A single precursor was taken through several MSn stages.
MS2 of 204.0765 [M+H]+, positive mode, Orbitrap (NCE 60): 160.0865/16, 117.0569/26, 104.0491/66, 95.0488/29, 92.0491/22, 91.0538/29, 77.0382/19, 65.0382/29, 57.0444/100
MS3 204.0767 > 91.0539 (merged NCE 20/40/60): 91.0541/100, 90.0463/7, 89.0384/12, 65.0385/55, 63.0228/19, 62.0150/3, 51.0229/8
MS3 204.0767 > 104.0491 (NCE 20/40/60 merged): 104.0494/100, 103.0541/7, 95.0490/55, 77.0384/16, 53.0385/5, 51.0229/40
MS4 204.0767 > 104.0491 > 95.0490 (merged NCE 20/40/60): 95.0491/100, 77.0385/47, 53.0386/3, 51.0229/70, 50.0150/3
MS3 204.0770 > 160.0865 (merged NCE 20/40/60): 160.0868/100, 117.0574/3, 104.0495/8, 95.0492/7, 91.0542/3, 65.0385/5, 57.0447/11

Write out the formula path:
C10H10N3O2+ -(CO2)-> C9H10N3+
Q: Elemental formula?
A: C10H9N3O2
Q: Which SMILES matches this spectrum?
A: Cn1ncnc1-c1ccc(C(=O)O)cc1
